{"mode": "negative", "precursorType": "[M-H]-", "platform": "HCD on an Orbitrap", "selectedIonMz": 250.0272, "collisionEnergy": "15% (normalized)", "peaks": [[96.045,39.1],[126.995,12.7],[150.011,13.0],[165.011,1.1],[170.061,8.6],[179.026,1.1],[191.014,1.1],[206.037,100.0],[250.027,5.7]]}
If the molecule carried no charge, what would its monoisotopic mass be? 251.0349
Candidate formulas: C10H6FN3O4 (+1.0 ppm), C11H10NO4P (-1.1 ppm), C12H10ClNO3 (-1.8 ppm), C6H13F3NO2PS (-4.8 ppm); 12 CHNOPSFCl formulas within 5 ppm
Deduce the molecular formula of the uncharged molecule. C12H10ClNO3
Identify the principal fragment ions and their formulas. 206.037 C11H9ClNO-, 170.061 C11H8NO-, 150.011 C8H5ClN-, 96.045 C5H6NO-
Which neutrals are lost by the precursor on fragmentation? CO2 (carbon dioxide) to 206.037
Sum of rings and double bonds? 8
Deduced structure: CCc1onc(-c2ccccc2Cl)c1C(=O)O
